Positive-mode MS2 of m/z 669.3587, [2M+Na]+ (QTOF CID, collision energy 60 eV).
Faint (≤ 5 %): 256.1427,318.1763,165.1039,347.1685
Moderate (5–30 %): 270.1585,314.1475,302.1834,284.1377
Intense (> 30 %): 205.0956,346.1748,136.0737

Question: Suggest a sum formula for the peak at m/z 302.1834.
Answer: C15H25N3NaO2+
Question: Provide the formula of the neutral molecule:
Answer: C16H25N3O4
Question: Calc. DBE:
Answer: 6
Question: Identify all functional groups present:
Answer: carboxylic acid; amide; methoxy; pyrrolidine; pyrazole
Question: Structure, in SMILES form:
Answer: CCC(CC)n1ccc(C(=O)N2CCCC2(COC)C(=O)O)n1
